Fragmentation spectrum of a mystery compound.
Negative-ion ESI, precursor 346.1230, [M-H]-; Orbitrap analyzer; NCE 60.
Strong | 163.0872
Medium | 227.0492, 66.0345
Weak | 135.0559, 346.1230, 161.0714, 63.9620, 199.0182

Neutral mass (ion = [M-H]-): 346.1230 + 1.0073 = 347.1303 Da.
Taking C17H21N3O3S from the 37 candidates at 5 ppm (-0.2 ppm error, RDBE 9).
Subformula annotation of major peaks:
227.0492 C9H11N2O3S-, loss of C8H9N
163.0872 C9H11N2O-, loss of C8H9NO2S
66.0345 C4H4N-, loss of C13H16N2O3S
Taken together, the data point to 2-ETHYL-N-(2-ETHYLPHENYL)-1-OXO-1H,2H,3H,4H-PYRROLO[1,2-A]PYRAZINE-7-SULFONAMIDE (C17H21N3O3S; CCc1ccccc1NS(=O)(=O)c1cc2n(c1)CCN(CC)C2=O).
